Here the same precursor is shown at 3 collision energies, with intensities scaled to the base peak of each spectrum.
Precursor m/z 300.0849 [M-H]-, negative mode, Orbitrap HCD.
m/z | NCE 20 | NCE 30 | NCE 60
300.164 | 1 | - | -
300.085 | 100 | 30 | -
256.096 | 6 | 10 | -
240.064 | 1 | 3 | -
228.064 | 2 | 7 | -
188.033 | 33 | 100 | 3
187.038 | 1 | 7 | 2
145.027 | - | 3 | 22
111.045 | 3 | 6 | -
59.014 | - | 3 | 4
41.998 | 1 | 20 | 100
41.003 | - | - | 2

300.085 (C14H13F3NO3-) rules the low-energy spectrum, and 41.998 (CNO-) rules the high-energy one.
Exercise: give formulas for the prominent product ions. 188.033 C8H5F3NO-; 145.027 C7H4F3-; 41.998 CNO-. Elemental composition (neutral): C14H14F3NO3. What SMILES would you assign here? O=C(O)CC1(NC(=O)c2cccc(C(F)(F)F)c2)CCC1.
